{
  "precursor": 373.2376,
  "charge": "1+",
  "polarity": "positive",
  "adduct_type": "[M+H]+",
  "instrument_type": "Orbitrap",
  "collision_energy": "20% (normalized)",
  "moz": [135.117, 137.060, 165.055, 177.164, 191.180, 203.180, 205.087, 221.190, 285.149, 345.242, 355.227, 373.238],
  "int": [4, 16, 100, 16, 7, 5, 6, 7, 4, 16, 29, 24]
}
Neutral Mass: 372.2301
Precursor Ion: C23H33O4+
Fragments: 355.227 C23H31O3+; 345.242 C22H33O3+; 165.055 C9H9O3+
Neutral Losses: H2O (water) to 355.227; CO (carbon monoxide) to 345.242
Formula: C23H32O4
Rdbe: 8
Class: Organic oxygen compounds > Organooxygen compounds > Carbonyl compounds
Groups: ketone; aldehyde; phenol; benzene ring
Name: LL-Z1272.Episilon
Smiles: CC(=CCc1c(O)cc(C)c(C=O)c1O)CCC1(C)C(C)CCC(=O)C1C
